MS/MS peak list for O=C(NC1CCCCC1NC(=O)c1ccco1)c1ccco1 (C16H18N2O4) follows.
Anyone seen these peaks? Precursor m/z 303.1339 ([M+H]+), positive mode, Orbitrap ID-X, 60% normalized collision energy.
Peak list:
    69.0331=3 C4H5O+
    79.0538=4 C6H7+
    81.0694=29 C6H9+
    95.0123=100 C5H3O2+
    98.0960=3 C6H12N+
    112.0388=29 C5H6NO2+
    137.0114=2
